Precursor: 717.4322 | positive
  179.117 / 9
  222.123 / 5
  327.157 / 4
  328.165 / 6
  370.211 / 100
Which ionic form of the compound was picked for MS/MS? [2M+Na]+. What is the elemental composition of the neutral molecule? C19H29N3O3. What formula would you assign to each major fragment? 370.211 C19H29N3NaO3+, 179.117 C10H15N2O+. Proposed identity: N3-ethyl-N1-{[2-(propan-2-yloxy)phenyl]methyl}piperidine-1,3-dicarboxamide. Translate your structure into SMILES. O=C(NCc1ccccc1OC(C)C)N1CCCC(C(=O)NCC)C1. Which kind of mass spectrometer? Bruker timsTOF Pro 2. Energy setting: 60 eV. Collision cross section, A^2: 267.9.
